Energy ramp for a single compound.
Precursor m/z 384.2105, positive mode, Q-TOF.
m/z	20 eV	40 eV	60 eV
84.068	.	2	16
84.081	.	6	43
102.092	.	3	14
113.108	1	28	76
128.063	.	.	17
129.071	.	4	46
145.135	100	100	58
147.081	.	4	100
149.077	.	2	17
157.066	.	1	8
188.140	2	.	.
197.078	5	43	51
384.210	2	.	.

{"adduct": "[M+H]+", "fragments": "197.078 C11H11F2O+; 145.135 C7H17N2O+; 113.108 C6H13N2+; 102.092 C5H12NO+; 84.081 C5H10N+; 84.068 C4H8N2+", "formula": "C19H27F2N3O3", "smiles": "O(c1ccc2c(c1)CCCC2NC(=O)N1CCN(CCOC)CC1)C(F)F"}
